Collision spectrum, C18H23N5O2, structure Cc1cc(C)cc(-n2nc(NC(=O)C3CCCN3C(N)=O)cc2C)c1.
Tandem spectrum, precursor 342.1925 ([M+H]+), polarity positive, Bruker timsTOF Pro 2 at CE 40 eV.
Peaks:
281.177 (24, C17H21N4+), 230.130 (32, C13H16N3O+), 228.114 (129, C13H14N3O+), 212.119 (31, C13H14N3+), 202.135 (999, C12H16N3+), 185.108 (22, C12H13N2+), 161.108 (71), 160.110 (23), 158.097 (25), 146.090 (22), 145.089 (25), 113.072 (40, C5H9N2O+), 70.066 (199, C4H8N+)
Collision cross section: 191.0
